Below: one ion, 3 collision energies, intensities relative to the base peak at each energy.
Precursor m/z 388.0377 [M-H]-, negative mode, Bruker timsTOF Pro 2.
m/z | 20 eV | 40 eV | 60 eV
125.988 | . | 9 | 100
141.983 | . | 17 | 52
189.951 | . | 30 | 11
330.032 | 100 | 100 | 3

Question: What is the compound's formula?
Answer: C14H16ClN3O6S
Question: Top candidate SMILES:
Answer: O=C(O)COc1ccc(S(=O)(=O)N2CCN3C(=O)NCC3C2)cc1Cl
